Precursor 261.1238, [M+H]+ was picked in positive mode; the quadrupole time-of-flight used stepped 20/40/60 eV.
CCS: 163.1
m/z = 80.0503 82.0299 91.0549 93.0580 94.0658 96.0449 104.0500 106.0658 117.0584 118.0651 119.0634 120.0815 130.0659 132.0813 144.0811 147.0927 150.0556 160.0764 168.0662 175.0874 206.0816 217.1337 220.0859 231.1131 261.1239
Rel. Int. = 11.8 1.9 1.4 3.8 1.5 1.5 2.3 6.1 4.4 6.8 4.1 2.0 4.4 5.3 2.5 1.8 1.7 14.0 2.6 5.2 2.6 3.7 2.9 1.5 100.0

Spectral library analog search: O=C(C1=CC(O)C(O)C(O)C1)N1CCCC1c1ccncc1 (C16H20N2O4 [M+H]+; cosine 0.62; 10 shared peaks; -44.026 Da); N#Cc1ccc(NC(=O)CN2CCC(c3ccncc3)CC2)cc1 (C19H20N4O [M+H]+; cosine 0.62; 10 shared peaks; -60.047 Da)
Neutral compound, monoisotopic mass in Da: 260.1161
Possible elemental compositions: C14H16N2O3 (+1.7 ppm), C12H18F2N2S (+2.5 ppm), C12H21O4P (-4.7 ppm), C13H21ClO3 (-5.4 ppm), C12H13FN6 (-7.9 ppm); 18 CHNOPSFCl formulas within 10 ppm
Composition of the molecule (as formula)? C14H16N2O3
Formula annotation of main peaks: 160.0764 C10H10NO+; 132.0813 C9H10N+; 118.0651 C8H8N+; 106.0658 C7H8N+; 80.0503 C5H6N+
RDBE: 8
Present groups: carboxylic acid, lactam, pyridine
Suggested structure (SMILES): c1cc(C2C(C(=O)O)CCC(=O)N2C2CC2)ccn1
